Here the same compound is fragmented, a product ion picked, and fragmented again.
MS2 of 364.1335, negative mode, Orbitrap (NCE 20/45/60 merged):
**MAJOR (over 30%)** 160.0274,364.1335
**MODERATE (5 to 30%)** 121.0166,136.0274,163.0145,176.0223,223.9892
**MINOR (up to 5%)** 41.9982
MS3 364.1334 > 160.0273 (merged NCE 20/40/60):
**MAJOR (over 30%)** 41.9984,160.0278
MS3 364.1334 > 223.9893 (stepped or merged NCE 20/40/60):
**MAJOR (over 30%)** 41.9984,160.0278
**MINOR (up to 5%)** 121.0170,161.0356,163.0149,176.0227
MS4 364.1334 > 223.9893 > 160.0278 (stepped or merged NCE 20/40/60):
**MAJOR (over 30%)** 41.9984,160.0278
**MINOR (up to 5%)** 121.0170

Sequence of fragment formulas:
C17H22N3O4S- -(C9H18NO2S)-> C8H4N2O2-
C17H22N3O4S- -(C9H18N)-> C8H4N2O4S- -(O2S)-> C8H4N2O2-
1. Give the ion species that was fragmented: [M-H]-
2. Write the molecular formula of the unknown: C17H23N3O4S
3. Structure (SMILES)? CC(C1CCCCC1)N(C)S(=O)(=O)c1ccc2[nH]c(=O)[nH]c(=O)c2c1
